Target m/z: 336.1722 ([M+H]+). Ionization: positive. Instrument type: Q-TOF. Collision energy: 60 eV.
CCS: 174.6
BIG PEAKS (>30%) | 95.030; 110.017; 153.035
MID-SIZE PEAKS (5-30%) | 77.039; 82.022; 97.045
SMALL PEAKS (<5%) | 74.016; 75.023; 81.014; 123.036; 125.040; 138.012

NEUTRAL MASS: 335.1645
DIAGNOSTIC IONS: 77.039 = phenyl
FORMULA: C17H22FN3O3
RDBE: 8
SMILES: COc1ccc(C(=O)N2CCC3C(C2)NC(=O)N3C(C)C)c(F)c1
NAME: (3aR,7aS)-5-(2-fluoro-4-methoxybenzoyl)-1-(propan-2-yl)-octahydro-1H-imidazo[4,5-c]pyridin-2-one
